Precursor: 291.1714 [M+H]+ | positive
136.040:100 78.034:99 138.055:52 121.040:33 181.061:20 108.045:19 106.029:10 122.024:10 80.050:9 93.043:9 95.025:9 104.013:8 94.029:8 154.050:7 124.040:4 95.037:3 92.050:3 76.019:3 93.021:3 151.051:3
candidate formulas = C9H22N8OS (+1.4 ppm), C16H22N2O3 (+3.7 ppm), C13H23F5O (-9.6 ppm); 16 CHNOPSFCl formulas within 10 ppm
formula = C16H22N2O3
precursor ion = C16H23N2O3+
smiles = COC(=O)c1cncc(C(=O)NCC2C(C)(C)C2(C)C)c1
instrument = Bruker timsTOF Pro 2
collision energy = 60 eV
